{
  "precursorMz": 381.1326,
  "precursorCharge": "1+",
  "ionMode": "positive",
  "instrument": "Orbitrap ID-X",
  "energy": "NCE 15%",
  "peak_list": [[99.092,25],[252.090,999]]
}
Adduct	[M+H]+
Neutral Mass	380.1251
Formula	C17H21ClN4O4
Smiles	CCOC(=O)CNC(=O)N1CCN(Cc2nc3ccc(Cl)cc3o2)CC1
Name	ETHYL 2-({4-[(6-CHLORO-1,3-BENZOXAZOL-2-YL)METHYL]PIPERAZINE-1-CARBONYL}AMINO)ACETATE
